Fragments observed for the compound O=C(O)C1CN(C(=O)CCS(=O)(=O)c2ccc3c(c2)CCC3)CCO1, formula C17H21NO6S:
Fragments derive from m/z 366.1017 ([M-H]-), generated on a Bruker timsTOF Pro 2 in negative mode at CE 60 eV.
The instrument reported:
{63.9635, 52%}
{117.0713, 100%}
{130.0483, 2%}
{133.0660, 23%}
{181.0332, 87%}
{182.0431, 4%}
